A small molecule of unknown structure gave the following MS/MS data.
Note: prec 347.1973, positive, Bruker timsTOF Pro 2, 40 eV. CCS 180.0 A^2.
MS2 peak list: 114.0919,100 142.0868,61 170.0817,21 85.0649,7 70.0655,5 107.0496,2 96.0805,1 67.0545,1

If [M+H]+ is correct, the neutral compound is 347.1973 - 1.0073 = 346.1900 Da.
Accurate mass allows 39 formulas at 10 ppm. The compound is C19H26N2O4 (+2.2 ppm, 8 rings plus double bonds).
Consistent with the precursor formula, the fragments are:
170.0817 C8H12NO3+, loss of C11H15NO
142.0868 C7H12NO2+, loss of C12H15NO2
114.0919 C6H12NO+, loss of C13H15NO3
85.0649 C5H9O+, loss of C14H18N2O3
70.0655 C4H8N+, loss of C15H19NO4
Cleaved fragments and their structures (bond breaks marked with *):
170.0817 *C(=O)CN1CCCCC(O)C1=O
142.0868 *CN1CCCCC(O)C1=O
85.0649 *CCCCC(*)O
Spectrum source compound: CC1(C)CN(C(=O)CN2CCCCC(O)C2=O)Cc2ccccc2O1, C19H26N2O4.
